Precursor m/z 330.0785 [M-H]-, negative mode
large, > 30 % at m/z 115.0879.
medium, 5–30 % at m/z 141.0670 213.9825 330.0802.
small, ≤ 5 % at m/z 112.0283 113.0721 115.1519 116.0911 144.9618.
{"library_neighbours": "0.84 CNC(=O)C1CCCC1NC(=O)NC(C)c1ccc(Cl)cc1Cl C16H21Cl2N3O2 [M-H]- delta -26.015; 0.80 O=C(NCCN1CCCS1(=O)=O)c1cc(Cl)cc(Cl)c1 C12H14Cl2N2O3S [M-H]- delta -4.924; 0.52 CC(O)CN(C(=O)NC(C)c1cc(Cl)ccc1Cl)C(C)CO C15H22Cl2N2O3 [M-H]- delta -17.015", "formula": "C14H19Cl2N3O2", "smiles": "CCN(CC(=O)NC)C(=O)NC(C)c1ccc(Cl)c(Cl)c1", "instrument": "Bruker timsTOF Pro 2", "collision_energy": "20 eV", "ccs": "176.8"}
